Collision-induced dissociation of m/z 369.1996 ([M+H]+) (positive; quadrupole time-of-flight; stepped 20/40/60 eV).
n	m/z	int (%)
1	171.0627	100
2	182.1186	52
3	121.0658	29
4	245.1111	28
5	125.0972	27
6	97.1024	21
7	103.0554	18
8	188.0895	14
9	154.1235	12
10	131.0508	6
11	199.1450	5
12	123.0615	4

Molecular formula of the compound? C19H26F2N2O3. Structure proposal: CC(NC(=O)CNC(=O)CC1CCCCC1)c1cccc(OC(F)F)c1.
